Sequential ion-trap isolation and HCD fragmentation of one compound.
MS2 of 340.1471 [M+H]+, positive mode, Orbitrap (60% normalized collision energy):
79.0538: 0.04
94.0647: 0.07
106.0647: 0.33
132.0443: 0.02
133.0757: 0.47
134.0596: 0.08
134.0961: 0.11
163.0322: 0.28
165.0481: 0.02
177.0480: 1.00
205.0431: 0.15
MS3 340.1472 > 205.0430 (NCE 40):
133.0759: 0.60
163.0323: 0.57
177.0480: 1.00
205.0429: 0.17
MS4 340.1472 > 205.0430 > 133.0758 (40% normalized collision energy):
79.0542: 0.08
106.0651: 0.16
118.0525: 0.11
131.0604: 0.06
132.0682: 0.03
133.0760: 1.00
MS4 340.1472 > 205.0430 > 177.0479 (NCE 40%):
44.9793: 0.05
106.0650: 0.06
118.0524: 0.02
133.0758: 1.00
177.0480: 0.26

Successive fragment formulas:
C19H22N3OS+ -(C9H13N)-> C10H9N2OS+ -(C2OS)-> C8H9N2+
C19H22N3OS+ -(C9H13N)-> C10H9N2OS+ -(CO)-> C9H9N2S+
formula: C19H21N3OS
smiles: Cc1cccc2[nH]c(SCC(=O)N(c3ccccc3)C(C)C)nc12
